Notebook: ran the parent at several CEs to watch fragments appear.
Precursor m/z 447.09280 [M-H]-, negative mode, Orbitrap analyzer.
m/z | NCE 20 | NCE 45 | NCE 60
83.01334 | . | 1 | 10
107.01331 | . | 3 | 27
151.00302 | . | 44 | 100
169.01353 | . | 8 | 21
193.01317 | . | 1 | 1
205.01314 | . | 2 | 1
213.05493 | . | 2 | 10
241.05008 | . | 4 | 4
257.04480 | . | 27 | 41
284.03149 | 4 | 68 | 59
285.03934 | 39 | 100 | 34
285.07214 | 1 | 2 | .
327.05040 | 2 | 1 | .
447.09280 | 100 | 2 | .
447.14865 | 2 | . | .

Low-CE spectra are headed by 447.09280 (C21H19O11-); high-CE spectra are headed by 151.00302 (C7H3O4-).
- Annotated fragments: 285.03934 C15H9O6-, 284.03149 C15H8O6-, 257.04480 C14H9O5-, 151.00302 C7H3O4-, 107.01331 C6H3O2-
- MolecularFormula: C21H20O11
- Biosynthetic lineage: Shikimates and Phenylpropanoids > Flavonoids
- Identify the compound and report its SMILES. O=c1c(O)c(-c2ccc(O)cc2)oc2cc(OC3OC(CO)C(O)C(O)C3O)cc(O)c12
